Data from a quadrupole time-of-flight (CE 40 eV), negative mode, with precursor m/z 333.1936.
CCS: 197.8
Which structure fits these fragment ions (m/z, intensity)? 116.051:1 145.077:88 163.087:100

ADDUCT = [M-H]-
FORMULA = C17H26N4O3
GROUPS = amide, imide, aniline nitrogen, urea, benzene ring
SMILES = Cc1cccc(N(CCC(N)=O)CC(=O)NC(=O)NC(C)(C)C)c1
